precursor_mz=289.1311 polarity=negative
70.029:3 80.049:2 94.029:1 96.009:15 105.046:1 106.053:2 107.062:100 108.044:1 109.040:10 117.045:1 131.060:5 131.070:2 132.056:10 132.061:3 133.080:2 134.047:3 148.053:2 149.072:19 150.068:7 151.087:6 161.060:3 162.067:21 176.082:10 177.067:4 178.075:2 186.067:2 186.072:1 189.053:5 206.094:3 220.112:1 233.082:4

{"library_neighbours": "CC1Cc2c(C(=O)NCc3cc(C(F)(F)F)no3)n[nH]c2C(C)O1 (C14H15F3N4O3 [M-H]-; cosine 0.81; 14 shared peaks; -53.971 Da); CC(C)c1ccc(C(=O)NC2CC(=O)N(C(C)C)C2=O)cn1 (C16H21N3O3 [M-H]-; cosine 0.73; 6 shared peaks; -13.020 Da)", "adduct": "[M-H]-", "candidate_formulas": "C14H18N4O3 (+1.7 ppm), C8H20F2N4O5 (-6.2 ppm), C12H15FN8 (-6.9 ppm); 18 CHNOPSFCl formulas within 10 ppm", "formula": "C14H18N4O3", "fragments": "176.082 C9H10N3O-; 162.067 C8H8N3O-; 151.087 C8H11N2O-; 150.068 C7H8N3O-; 149.072 C8H9N2O-; 132.056 C7H6N3-; 109.040 C5H5N2O-; 107.062 C6H7N2-", "smiles": "Cc1cc(CNC(=O)c2n[nH]c3c2CC(C)OC3C)on1", "instrument": "Bruker timsTOF Pro 2", "collision_energy": "40 eV", "ccs": "174.7"}
